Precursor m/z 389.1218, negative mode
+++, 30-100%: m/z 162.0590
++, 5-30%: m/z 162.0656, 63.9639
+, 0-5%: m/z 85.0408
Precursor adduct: [M+HCOO]-. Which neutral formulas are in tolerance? C15H16N6O4 (+0.9 ppm), C9H22Cl2N8O2 (-2.0 ppm), C15H24N2O3S2 (+2.2 ppm), C11H24N2O8S (-5.1 ppm), C10H14F2N10O2 (-9.7 ppm); 78 CHNOPSFCl formulas within 10 ppm. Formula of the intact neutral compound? C15H24N2O3S2. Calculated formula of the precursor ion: C16H25N2O5S2-. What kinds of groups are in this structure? sulfone; urea; thiophene. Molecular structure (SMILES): C(=O)(NC(C)Cc1ccc(C)s1)N1CCS(=O)(=O)C(C)C1C. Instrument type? Bruker timsTOF Pro 2. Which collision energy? 40 eV. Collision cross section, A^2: 187.5.
